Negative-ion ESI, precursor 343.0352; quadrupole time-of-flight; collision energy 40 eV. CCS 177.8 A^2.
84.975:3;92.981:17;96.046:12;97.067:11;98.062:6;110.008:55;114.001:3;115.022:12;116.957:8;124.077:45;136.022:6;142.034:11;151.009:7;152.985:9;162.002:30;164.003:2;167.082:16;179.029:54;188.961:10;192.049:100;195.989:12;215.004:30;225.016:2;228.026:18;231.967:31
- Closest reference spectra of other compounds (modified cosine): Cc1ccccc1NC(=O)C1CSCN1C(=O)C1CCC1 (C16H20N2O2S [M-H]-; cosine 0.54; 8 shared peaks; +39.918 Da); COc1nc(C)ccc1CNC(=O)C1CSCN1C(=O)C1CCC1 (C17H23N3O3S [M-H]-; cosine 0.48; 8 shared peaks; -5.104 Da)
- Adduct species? [M-H]-
- Suggest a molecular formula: C14H17ClN2O2S2
- Assign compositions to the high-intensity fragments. 231.967 C8H7ClNOS2-; 215.004 C8H8ClN2OS-; 179.029 C8H7N2OS-; 167.082 C8H11N2O2-; 162.002 C8H4NOS-; 124.077 C7H10NO-; 110.008 C5H4NS-; 92.981 C5HS-
- Deduced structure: O=C(NCc1ccc(Cl)s1)C1CSCN1C(=O)C1CCC1
